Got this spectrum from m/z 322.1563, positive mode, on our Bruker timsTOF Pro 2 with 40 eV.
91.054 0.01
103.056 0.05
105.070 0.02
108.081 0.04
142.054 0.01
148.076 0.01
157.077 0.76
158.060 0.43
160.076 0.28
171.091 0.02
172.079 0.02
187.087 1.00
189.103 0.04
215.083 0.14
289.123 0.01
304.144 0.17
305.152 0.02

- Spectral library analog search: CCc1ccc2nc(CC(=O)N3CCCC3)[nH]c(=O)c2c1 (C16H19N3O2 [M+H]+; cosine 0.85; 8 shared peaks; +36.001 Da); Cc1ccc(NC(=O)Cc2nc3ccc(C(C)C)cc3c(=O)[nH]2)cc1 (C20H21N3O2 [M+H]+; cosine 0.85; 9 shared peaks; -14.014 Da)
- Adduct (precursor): [M+H]+
- Empirical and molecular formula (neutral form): C19H19N3O2
- Assign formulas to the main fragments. 304.144 C19H18N3O+, 215.083 C12H11N2O2+, 189.103 C11H13N2O+, 187.087 C11H11N2O+, 158.060 C10H8NO+, 157.077 C10H9N2+, 108.081 C7H10N+
- Double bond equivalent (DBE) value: 12
- Connectivity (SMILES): CCc1ccc2nc(CC(=O)Nc3ccc(C)cc3)[nH]c(=O)c2c1
